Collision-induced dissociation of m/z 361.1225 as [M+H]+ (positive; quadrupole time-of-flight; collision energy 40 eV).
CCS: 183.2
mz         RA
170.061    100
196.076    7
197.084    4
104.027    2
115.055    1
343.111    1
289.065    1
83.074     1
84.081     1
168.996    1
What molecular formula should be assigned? C18H20N2O4S
Unsaturation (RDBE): 10
Which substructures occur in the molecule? amide, alcohol, sulfonamide, benzene ring, piperidine
Deduced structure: O=C(Nc1ccccc1)c1cccc(S(=O)(=O)N2CCCC(O)C2)c1
